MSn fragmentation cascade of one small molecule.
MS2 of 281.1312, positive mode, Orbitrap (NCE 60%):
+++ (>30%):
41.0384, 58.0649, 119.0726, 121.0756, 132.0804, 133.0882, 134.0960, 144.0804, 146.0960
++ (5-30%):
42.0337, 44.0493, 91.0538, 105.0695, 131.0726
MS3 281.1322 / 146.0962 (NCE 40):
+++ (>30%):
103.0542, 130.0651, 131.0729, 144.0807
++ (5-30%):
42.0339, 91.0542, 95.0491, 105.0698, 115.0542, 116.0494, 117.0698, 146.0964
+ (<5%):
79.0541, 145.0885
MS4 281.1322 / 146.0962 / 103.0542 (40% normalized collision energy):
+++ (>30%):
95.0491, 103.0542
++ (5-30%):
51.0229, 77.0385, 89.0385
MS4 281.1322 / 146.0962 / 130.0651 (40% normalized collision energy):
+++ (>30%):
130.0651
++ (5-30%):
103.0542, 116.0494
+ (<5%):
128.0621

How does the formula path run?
C14H21N2O2S+, minus C4H9NO2S gives C10H12N+, minus C2H5N gives C8H7+
C14H21N2O2S+, minus C4H9NO2S gives C10H12N+, minus CH4 gives C9H8N+
{"adduct": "[M+H]+", "formula": "C14H20N2O2S", "smiles": "CN1CCN(S(=O)(=O)C2CC2)C(c2ccccc2)C1"}
